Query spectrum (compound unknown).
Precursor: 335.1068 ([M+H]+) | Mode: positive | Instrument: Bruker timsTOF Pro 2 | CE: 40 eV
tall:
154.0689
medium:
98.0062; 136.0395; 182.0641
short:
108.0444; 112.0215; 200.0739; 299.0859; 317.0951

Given [M+H]+, one obtains M = 335.1068 - 1.0073 = 334.0995 Da.
Formula: C16H18N2O4S, +2.4 ppm, RDBE 9 (one of 89 candidates at 10 ppm).
Given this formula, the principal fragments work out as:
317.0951 C16H17N2O3S+, loss of water (H2O)
182.0641 C9H12NOS+, loss of C7H7NO3
154.0689 C8H12NS+, loss of C8H7NO4
136.0395 C7H6NO2+, loss of C9H13NO2S
98.0062 C4H4NS+, loss of C12H15NO4
Suggested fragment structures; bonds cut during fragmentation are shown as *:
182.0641 *C(=O)Cc1csc(C(C)(C)C)n1
154.0689 *Cc1csc(C(C)(C)C)n1
98.0062 *Cc1csc(*)n1
The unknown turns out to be 5-[2-(2-tert-butyl-1,3-thiazol-4-yl)acetamido]-2-hydroxybenzoic acid; its formula is C16H18N2O4S and its SMILES is C(C)(C)(C)c1nc(CC(=O)Nc2ccc(O)c(C(=O)O)c2)cs1.
